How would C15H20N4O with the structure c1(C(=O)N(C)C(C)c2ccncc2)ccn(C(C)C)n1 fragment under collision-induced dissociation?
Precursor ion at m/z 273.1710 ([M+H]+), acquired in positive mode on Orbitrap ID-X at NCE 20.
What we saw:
m/z 273.171;999 C15H21N4O+ / 136.100;326 C8H12N2+ / 168.113;68 C8H14N3O+ / 106.065;53 C7H8N+ / 135.092;44 C8H11N2+.
